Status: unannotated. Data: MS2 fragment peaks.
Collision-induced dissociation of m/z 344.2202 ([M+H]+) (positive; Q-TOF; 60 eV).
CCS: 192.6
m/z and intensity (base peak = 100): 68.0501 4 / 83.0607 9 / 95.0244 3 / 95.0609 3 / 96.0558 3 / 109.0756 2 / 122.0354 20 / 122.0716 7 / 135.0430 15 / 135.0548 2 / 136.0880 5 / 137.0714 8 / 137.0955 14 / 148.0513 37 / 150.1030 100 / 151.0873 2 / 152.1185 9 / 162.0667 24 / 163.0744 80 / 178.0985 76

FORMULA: C17H25N7O
SMILES: CCc1nc2n(n1)CCCC2NC(=O)Nc1cnc(C(C)(C)C)nc1
NAME: 1-(2-tert-butylpyrimidin-5-yl)-3-{2-ethyl-5H,6H,7H,8H-[1,2,4]triazolo[1,5-a]pyridin-8-yl}urea
